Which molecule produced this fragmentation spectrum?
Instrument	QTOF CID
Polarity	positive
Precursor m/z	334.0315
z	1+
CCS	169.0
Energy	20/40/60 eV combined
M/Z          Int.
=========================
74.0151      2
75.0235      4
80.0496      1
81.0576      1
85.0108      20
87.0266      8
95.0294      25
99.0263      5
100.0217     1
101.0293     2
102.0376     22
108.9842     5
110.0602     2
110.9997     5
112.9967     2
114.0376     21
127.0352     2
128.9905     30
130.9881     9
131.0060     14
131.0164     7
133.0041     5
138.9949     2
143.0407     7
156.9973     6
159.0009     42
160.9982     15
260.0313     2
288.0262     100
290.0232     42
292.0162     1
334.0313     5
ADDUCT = [M+H]+
NEUTRAL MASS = 333.0238
PRECURSOR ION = C13H14ClFNO4S+
FRAGMENTS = 288.0262 C12H12ClFNO2S+, 159.0009 C7H5ClFO+, 128.9905 C6H3ClF+, 102.0376 C4H8NS+, 95.0294 C6H4F+
NEUTRAL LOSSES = CH2O2 (formic acid (or H2O + CO)) to 288.0262
FORMULA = C13H13ClFNO4S
RDBE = 7
GROUPS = carboxylic acid; amide; thioether; benzene ring; aryl fluoride; aryl chloride
SMILES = S1CCC(NC(=O)COc2ccc(F)cc2Cl)(C(=O)O)C1
